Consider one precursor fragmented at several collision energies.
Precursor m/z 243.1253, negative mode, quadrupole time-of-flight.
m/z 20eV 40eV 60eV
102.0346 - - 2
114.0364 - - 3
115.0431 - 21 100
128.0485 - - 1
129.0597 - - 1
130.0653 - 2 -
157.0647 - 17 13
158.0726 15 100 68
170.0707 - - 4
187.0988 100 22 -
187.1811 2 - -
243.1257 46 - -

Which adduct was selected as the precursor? [M-H]-
Label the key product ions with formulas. 187.0988 C10H11N4-; 158.0726 C9H8N3-
Which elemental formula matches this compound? C13H16N4O
Proposed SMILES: O=C(CC)NCCc1nc(-c2ccccc2)n[nH]1
Any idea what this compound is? N-[2-(3-phenyl-1H-1,2,4-triazol-5-yl)ethyl]propanamide
